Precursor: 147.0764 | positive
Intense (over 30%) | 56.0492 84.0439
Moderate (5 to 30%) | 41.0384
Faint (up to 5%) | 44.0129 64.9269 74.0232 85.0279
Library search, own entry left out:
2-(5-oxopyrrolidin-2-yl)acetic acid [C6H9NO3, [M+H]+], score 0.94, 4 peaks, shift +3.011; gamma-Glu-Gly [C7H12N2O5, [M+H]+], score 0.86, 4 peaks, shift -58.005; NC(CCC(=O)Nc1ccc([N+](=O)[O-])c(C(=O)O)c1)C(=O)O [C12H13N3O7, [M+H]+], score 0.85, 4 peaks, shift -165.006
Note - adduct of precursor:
[M+H]+
Enter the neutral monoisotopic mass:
146.0691
Which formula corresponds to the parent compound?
C5H10N2O3
Which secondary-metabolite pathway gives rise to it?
Amino acids and Peptides; Small peptides
Identify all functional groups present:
carboxylic acid, amide, primary amine
Give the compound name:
glutamine
SMILES:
NC(=O)CCC(N)C(=O)O
Organism(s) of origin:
Caenorhabditis elegans, Homo sapiens and others
Instrument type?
Orbitrap ID-X
Collision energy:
NCE 60%
